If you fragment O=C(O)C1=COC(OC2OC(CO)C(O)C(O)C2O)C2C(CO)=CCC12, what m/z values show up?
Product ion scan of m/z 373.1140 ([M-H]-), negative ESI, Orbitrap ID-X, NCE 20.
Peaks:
dominant [>30%]: m/z 123.045 [C7H7O2-], 149.061 [C9H9O2-], 167.071 [C9H11O3-], 211.061 [C10H11O5-]
intermediate [5-30%]: m/z 89.024 [C3H5O3-], 193.050 [C10H9O4-], 373.112
minor [<5%]: m/z 87.009 [C3H3O3-]
